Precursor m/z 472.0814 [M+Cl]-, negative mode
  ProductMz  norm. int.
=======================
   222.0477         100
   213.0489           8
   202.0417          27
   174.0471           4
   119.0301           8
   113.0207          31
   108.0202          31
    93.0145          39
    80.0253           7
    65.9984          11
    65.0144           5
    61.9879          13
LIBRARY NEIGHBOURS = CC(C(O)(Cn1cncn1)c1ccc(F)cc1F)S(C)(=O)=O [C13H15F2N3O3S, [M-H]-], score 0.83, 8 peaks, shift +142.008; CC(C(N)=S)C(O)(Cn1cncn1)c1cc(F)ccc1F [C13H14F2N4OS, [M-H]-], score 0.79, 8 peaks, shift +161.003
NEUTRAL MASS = 437.1122
FORMULA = C22H17F2N5OS
GROUPS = alcohol; nitrile; benzene ring; thiazole; aryl fluoride
NAME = Isavuconazole
SMILES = CC(c1nc(-c2ccc(C#N)cc2)cs1)C(O)(Cn1cncn1)c1cc(F)ccc1F
INSTRUMENT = Orbitrap ID-X, MSn scans merged into one pseudo-MS2
COLLISION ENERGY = stepped or merged NCE 15/20/40/60
